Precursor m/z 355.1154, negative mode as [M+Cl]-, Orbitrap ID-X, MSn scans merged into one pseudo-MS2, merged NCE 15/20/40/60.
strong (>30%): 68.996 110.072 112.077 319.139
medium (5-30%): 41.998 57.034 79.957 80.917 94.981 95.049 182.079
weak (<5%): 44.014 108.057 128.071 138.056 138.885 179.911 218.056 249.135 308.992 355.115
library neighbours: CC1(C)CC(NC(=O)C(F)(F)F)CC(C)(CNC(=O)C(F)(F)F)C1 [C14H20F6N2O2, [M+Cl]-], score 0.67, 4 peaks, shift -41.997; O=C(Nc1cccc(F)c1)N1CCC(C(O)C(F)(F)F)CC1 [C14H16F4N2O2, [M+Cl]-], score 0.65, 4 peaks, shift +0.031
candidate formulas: C13H19F3N4O2 (0.0 ppm), C14H23F2N2O2P (-1.6 ppm), C16H21FN4S (-3.4 ppm), C12H23F3O6 (+4.1 ppm), C9H21N8O3P (-4.4 ppm); 18 CHNOPSFCl formulas within 5 ppm
formula: C13H19F3N4O2
fragments: 319.139 C13H18F3N4O2-, 110.072 C5H8N3-, 68.996 CF3-
diagnostic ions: 41.998 = cyanate
groups: alcohol, urea, pyrazole, trifluoromethyl
smiles: FC(F)(F)C1(O)CCCN(C(=O)Nc2cc(C)nn2C)CC1
